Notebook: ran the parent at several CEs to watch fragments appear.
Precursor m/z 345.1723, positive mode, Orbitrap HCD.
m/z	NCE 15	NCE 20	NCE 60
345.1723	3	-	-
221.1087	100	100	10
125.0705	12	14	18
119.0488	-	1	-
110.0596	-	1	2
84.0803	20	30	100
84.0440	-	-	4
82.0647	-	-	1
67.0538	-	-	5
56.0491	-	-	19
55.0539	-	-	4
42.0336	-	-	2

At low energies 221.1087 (C12H14FN2O+) dominates the spectrum; 84.0803 (C5H10N+) does so at high energies.
Q: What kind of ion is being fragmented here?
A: [M+H]+
Q: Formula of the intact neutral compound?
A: C18H21FN4O2
Q: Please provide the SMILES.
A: Cc1cc(OC2CCCN(C(=O)Nc3ccc(F)cc3)C2)nc(C)n1
